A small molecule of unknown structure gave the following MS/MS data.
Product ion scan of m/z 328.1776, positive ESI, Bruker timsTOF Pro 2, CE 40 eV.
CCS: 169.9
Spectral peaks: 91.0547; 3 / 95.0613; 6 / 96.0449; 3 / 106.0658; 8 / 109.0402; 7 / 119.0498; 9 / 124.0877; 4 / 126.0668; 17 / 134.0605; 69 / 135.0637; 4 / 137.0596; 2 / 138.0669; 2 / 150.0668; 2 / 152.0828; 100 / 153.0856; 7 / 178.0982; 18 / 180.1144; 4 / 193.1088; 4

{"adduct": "[M+H]+", "formula": "C17H21N5O2", "smiles": "COc1ccnc(N2CCN(Cc3cccc(C(N)=O)c3)CC2)n1"}
